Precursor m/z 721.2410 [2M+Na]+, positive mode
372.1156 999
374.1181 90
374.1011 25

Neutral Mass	349.1260
Formula	C17H20FN3O2S
Instrument	Bruker timsTOF Pro 2
Collision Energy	20/40/60 eV combined
Ccs	237.4
